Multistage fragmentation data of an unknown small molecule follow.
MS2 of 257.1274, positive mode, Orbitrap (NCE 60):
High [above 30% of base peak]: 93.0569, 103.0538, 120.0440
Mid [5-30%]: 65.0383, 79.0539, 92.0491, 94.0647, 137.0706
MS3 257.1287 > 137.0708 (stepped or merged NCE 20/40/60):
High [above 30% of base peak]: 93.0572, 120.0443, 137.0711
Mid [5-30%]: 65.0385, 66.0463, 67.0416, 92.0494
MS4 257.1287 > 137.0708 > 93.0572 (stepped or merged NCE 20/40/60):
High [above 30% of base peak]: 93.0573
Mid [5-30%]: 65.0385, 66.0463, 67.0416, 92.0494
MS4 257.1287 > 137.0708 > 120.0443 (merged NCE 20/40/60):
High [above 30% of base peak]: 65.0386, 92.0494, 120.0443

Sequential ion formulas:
C15H17N2O2+ -(C8H8O)-> C7H9N2O+ -(CH2NO)-> C6H7N+
C15H17N2O2+ -(C8H8O)-> C7H9N2O+ -(H3N)-> C7H6NO+
1. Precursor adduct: [M+H]+
2. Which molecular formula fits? C15H16N2O2
3. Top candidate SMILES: O=C(Cc1cccnc1)NC(CO)c1ccccc1
